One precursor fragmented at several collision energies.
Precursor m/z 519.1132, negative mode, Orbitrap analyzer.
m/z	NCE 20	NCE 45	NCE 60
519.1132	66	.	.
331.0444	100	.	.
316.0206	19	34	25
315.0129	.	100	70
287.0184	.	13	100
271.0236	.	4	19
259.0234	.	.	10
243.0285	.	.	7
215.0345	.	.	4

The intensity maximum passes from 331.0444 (C16H11O8-) at low energy to 287.0184 (C14H7O7-) at high energy.
- What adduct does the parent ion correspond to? [M-H]-
- Which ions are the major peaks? 331.0444 C16H11O8-, 316.0206 C15H8O8-, 315.0129 C15H7O8-, 287.0184 C14H7O7-, 271.0236 C14H7O6-, 259.0234 C13H7O6-
- Formula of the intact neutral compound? C24H24O13
- What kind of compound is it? Flavonoids / Flavonoid glycosides
- Natural-product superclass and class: Shikimates and Phenylpropanoids > Flavonoids > Flavonols
- Which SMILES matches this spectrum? COc1c(O)cc(-c2oc3cc(O)cc(O)c3c(=O)c2OC2OC(C)C(OC(C)=O)C(O)C2O)cc1O
- List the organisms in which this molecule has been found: Syzygium cumini
